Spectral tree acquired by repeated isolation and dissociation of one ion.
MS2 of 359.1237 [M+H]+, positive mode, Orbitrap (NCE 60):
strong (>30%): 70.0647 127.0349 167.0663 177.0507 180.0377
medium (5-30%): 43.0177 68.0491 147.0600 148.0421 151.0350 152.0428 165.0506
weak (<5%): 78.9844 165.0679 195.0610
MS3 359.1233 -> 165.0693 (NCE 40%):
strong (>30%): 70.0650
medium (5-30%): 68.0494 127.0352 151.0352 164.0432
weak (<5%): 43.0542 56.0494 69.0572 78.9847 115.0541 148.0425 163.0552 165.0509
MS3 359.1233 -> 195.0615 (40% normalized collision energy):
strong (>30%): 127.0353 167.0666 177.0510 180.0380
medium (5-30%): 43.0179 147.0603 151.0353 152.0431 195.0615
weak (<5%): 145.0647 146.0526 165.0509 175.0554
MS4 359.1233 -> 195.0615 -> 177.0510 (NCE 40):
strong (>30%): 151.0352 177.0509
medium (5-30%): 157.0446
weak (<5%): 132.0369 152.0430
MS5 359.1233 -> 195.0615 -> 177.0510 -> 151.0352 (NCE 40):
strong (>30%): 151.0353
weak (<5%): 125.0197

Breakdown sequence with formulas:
C16H21F2N2O3S+ -(C11H8F2O)-> C5H13N2O2S+
C16H21F2N2O3S+ -(C5H12N2O2S)-> C11H9F2O+ -(H2O)-> C11H7F2+ -(C2H2)-> C9H5F2+
- Formula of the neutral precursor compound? C16H20F2N2O3S
- Output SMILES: CC1(c2ccc(F)c(F)c2)CC1C(=O)NC1CC(NS(C)(=O)=O)C1
